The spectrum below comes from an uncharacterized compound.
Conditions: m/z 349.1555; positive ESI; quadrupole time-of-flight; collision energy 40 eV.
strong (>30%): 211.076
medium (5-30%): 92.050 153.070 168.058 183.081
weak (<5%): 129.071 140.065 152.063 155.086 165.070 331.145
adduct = [M+H]+
formula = C21H20N2O3
smiles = COc1ccc(C(=O)Nc2nc(C)ccc2OC)cc1-c1ccccc1
